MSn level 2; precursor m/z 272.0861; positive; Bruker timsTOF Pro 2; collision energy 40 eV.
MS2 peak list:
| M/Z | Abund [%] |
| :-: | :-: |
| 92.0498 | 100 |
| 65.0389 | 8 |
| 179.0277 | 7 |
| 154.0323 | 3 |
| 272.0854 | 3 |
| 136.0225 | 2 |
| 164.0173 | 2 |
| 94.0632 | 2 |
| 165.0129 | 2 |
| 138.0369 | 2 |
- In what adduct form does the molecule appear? [M+H]+
- Elemental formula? C14H13N3OS
- Can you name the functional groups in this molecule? pyridine, thiophene, pyrimidine
- Proposed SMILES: CCc1cc2c(=O)n(Cc3ccccn3)cnc2s1
- Which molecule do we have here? 6-ethyl-3-[(pyridin-2-yl)methyl]-3H,4H-thieno[2,3-d]pyrimidin-4-one
